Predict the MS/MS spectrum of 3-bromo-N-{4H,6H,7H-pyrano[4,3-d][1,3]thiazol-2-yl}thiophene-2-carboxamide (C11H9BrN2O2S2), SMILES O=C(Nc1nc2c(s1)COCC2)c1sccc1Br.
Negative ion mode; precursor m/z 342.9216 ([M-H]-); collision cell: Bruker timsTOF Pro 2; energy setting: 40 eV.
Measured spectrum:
strong (>30%): 78.9184 150.9971 160.9061
medium (5-30%): 312.9156
CCS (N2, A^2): 167.9
